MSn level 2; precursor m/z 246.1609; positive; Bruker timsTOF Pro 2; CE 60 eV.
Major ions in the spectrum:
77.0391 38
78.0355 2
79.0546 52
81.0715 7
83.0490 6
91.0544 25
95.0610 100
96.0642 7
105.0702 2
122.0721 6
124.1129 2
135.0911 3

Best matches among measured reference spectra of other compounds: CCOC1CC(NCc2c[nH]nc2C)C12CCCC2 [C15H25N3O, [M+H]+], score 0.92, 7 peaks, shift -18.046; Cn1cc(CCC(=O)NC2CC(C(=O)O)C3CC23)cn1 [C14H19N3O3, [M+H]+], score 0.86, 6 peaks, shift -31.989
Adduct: [M+H-H2O]+
Which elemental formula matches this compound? C14H21N3O2
Identify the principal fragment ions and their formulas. 122.0721 C6H8N3+, 95.0610 C5H7N2+, 91.0544 C7H7+, 83.0490 C5H7O+, 81.0715 C6H9+, 79.0546 C6H7+, 77.0391 C6H5+
What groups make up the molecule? amide, alcohol, pyrazole
Putative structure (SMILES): Cc1cc(CC(=O)NC2C3CCC(C3)C2CO)n[nH]1
